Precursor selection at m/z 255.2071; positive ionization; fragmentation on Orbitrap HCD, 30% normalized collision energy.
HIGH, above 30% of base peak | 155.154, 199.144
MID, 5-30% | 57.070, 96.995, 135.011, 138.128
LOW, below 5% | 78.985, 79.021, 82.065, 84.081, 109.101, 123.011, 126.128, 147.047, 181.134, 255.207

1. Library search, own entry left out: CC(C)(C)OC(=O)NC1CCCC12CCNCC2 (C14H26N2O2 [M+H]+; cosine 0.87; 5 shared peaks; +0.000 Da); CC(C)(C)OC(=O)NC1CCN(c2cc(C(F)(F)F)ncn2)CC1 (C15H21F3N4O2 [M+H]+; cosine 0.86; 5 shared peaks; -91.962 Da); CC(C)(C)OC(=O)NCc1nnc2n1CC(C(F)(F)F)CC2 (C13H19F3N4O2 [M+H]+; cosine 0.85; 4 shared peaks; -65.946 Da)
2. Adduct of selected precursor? [M+H]+
3. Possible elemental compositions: C14H26N2O2 (+1.6 ppm)
4. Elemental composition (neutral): C14H26N2O2
5. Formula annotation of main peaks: 199.144 C10H19N2O2+; 155.154 C9H19N2+; 138.128 C9H16N+
6. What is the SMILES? CC(C)(C)OC(=O)N1CC(CC2CCNCC2)C1
